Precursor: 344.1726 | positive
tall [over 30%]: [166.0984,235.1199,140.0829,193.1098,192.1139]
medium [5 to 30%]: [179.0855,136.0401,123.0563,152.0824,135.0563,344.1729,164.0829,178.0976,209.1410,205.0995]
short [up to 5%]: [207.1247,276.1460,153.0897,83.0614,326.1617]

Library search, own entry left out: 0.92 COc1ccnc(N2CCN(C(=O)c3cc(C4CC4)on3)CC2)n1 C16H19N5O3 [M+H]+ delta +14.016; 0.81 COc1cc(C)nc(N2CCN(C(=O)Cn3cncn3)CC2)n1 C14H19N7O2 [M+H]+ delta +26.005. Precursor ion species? [M+H]+. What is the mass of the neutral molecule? 343.1644. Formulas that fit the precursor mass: C12H24F3N5OS (-0.1 ppm), C17H21N5O3 (+2.6 ppm), C12H27F2N5S2 (-6.6 ppm); 42 CHNOPSFCl formulas within 10 ppm. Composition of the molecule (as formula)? C17H21N5O3. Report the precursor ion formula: C17H22N5O3+. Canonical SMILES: COc1cc(C)nc(N2CCN(C(=O)c3cc(C4CC4)on3)CC2)n1. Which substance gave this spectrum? 2-[4-(5-cyclopropyl-1,2-oxazole-3-carbonyl)piperazin-1-yl]-4-methoxy-6-methylpyrimidine. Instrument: Bruker timsTOF Pro 2. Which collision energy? 40 eV. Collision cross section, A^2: 179.2.
